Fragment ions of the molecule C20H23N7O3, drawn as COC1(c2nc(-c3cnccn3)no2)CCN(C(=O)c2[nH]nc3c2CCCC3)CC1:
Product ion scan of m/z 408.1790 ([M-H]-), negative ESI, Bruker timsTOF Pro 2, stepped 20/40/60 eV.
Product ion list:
abundant [30-100%] at m/z 376.153 [C19H18N7O2-] 408.178 [C20H22N7O3-].
less abundant [5-30%] at m/z 119.036 [C5H3N4-] 121.077 [C7H9N2-] 164.083 [C8H10N3O-] 185.083 [C10H9N4-] 190.099 [C10H12N3O-] 228.089 [C11H10N5O-] 228.114 [C13H14N3O-] 271.120 333.147.
low abundance [0-5%] at m/z 148.051 [C7H6N3O-] 198.103 [C12H12N3-] 201.079 [C10H9N4O-] 211.062 [C11H7N4O-] 253.109.
CCS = 210.6
